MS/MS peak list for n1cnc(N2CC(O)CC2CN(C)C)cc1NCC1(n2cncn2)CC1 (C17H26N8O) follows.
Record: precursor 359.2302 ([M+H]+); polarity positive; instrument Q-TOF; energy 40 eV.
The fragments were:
abundant (above 30% of base peak): [314.1732]
less abundant (5-30%): [287.1622	245.1398	193.1089]
low abundance (below 5%): [296.1630	256.1314	218.1082	217.1089	166.0980	122.0715]
CCS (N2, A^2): 183.5
